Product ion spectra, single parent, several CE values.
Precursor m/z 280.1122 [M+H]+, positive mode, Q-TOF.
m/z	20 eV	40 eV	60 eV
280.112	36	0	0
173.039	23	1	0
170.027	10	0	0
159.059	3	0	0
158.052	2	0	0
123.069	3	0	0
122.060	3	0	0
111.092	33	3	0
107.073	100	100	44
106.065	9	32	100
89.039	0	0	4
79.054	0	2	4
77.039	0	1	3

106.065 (C7H8N+) becomes the base peak at high energy, while 107.073 (C7H9N+) holds that role at low energy.
fragments	173.039 C6H9N2O2S+, 111.092 C6H11N2+, 107.073 C7H9N+, 106.065 C7H8N+
formula	C13H17N3O2S
smiles	O=S(=O)(Nc1cccc(C)c1)c1cn(CCC)cn1
